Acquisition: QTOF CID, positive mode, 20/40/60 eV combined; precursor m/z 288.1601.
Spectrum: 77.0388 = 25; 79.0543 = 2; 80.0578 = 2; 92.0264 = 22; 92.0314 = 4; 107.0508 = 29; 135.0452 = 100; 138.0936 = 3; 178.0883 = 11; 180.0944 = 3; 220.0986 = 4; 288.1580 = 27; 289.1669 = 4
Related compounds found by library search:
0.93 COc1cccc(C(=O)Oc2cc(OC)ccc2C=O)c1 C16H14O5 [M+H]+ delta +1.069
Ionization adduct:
[M+H-H2O]+
Which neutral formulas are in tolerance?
C14H24FNO5 (-1.5 ppm), C18H19N5 (-2.2 ppm), C17H23NO4 (+2.2 ppm), C17H24ClN3 (-8.2 ppm), C12H21F2N5O2 (-9.6 ppm); 18 CHNOPSFCl formulas within 10 ppm
Q: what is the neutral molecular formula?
C17H23NO4
Any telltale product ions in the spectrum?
135.0452 = methylenedioxybenzyl or methoxybenzoyl, 77.0388 = phenyl
Key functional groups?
amide; alcohol; methoxy; benzene ring; morpholine
Structure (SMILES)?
C1(C2COCCN2C(=O)c2cccc(OC)c2)CCCC1O
